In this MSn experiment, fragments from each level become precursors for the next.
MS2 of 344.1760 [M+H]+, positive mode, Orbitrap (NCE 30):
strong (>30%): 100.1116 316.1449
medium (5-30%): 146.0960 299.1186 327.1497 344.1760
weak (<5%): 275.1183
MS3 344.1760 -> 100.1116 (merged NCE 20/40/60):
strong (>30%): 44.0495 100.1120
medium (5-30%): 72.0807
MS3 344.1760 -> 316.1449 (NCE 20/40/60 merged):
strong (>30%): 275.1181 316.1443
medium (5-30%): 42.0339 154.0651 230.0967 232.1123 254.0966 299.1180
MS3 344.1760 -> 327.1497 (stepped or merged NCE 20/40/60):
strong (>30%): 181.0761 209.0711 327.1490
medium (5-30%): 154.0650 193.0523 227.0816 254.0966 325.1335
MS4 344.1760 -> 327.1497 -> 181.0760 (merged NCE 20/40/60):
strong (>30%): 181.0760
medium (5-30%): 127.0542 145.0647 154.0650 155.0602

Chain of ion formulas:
C22H22N3O+ -(C2H4)-> C20H18N3O+
C22H22N3O+ -(H3N)-> C22H19N2O+ -(C10H10O)-> C12H9N2+
Neutral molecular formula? C22H21N3O
What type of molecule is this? Organoheterocyclic compounds > Pyridines and derivatives > Phenylpyridines
Structure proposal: NC(=O)c1cnc(-c2ccc(C3(N)CCC3)cc2)c(-c2ccccc2)c1
Name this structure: AZD-26
